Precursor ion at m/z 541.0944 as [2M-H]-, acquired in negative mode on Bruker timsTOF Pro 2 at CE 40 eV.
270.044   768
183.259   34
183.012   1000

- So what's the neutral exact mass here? 271.0514
- Candidate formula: C11H13NO5S
- Peak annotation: 270.044 C11H12NO5S-, 183.012 C8H7O3S-
- Please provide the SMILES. c1cc(S(=O)(=O)N(C)CC(=O)O)cc2c1OCC2
